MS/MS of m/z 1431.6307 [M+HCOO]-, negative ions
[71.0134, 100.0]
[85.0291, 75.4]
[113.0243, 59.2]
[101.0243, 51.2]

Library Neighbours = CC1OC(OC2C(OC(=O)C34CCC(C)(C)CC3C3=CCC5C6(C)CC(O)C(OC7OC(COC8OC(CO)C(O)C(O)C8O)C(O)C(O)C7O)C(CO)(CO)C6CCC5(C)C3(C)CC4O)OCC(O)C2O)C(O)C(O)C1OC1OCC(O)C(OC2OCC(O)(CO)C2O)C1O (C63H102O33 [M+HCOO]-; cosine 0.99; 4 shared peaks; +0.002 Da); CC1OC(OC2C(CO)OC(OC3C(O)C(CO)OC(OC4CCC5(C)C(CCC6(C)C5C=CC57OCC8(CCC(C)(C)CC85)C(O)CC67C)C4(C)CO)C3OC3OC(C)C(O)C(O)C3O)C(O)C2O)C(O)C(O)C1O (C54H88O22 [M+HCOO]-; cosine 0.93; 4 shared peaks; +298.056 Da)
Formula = C63H102O33
Fragments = 113.0243 C5H5O3-; 101.0243 C4H5O3-; 85.0291 C4H5O2-; 71.0134 C3H3O2-
Smiles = CC1OC(OC2C(OC(=O)C34CCC(C)(C)CC3C3=CCC5C6(C)CC(O)C(OC7OC(CO)C(OC8OC(CO)C(O)C(O)C8O)C(O)C7O)C(C)(CO)C6C(O)CC5(C)C3(C)CC4O)OCC(O)C2O)C(O)C(O)C1OC1OCC(O)C(OC2OCC(O)(CO)C2O)C1O
Instrument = Orbitrap ID-X
Collision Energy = stepped or merged NCE 15/20/60
